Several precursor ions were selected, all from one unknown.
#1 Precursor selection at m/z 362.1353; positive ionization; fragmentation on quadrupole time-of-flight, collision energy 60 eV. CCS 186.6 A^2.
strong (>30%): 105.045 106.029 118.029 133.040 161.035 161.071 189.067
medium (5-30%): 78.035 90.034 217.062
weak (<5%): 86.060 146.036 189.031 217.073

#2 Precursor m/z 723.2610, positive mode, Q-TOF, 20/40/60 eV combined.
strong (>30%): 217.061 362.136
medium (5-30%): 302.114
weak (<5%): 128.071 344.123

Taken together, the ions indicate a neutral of 361.1280 from 362.1353 as [M+H]+; 361.1269 from 723.2610 as [2M+H]+.
- Which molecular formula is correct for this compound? C17H19N3O6
- Major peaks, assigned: from the [M+H]+ precursor, 189.067 C10H9N2O2+, 161.071 C9H9N2O+, 161.035 C8H5N2O2+, 133.040 C7H5N2O+, 106.029 C6H4NO+
- Structure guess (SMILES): CCn1c(=O)[nH]c2cc(C(=O)N3CCOC(CC(=O)O)C3)ccc2c1=O
